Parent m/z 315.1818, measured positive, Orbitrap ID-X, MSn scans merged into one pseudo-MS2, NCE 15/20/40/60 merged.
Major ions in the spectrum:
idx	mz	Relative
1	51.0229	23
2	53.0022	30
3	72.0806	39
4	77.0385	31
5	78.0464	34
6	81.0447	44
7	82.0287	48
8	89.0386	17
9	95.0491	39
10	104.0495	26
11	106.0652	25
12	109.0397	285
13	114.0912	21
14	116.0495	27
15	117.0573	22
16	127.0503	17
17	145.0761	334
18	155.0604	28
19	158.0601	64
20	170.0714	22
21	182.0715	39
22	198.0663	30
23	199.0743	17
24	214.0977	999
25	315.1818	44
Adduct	[M+H]+
Neutral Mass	314.1743
Formula	C17H22N4O2
Fragments	214.0977 C12H12N3O+, 145.0761 C9H9N2+, 109.0397 C5H5N2O+, 82.0287 C4H4NO+, 81.0447 C4H5N2+
Smiles	COc1ccnc(Nc2ccc(CN(C(C)=O)C(C)C)cc2)n1
